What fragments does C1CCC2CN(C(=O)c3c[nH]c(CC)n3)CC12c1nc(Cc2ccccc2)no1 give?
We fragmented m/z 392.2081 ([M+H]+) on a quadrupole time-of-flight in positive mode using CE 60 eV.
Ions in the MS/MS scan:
123.056:100[C6H7N2O+] 110.097:21[C7H12N+] 95.061:20[C5H7N2+] 91.055:8[C7H7+] 81.070:6[C6H9+] 93.070:3[C7H9+] 68.050:3
Collision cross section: 189.6
